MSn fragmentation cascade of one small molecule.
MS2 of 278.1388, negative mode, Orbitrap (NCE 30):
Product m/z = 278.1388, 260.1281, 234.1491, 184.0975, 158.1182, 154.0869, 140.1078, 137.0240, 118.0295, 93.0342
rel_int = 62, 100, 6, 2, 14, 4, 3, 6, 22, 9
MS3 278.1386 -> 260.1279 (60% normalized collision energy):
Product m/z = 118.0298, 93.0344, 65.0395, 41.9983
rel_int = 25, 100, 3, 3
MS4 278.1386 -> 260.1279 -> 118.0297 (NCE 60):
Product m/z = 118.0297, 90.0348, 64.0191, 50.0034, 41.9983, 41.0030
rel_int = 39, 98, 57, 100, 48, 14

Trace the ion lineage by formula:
C15H20NO4- -(H2O)-> C15H18NO3- -(C8H14O2)-> C7H4NO-
Q: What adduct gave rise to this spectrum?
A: [M-H]-
Q: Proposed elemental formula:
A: C15H21NO4
Q: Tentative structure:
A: O=C(O)CCCCCCCNC(=O)c1ccccc1O
Q: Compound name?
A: Salcaprozic acid
